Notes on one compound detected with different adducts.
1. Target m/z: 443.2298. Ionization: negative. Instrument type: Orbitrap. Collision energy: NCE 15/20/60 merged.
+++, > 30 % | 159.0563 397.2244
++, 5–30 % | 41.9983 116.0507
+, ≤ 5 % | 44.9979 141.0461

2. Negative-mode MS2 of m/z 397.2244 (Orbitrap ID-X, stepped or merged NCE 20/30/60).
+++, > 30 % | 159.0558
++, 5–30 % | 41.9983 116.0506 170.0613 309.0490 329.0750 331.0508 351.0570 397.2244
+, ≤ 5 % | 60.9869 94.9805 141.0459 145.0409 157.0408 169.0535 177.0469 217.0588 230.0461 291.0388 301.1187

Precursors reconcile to 398.2316 from 443.2298 as [M+HCOO]-, 398.2317 from 397.2244 as [M-H]-.
Q: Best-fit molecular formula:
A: C22H30N4O3
Q: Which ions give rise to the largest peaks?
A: from the [M+HCOO]- precursor, 397.2244 C22H29N4O3-, 159.0563 C9H7N2O-, 116.0507 C8H6N-, 41.9983 CNO-
Q: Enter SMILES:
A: CC1(O)CCN(C2CCN(C(=O)CCNC(=O)c3cc4ccccc4[nH]3)CC2)C1
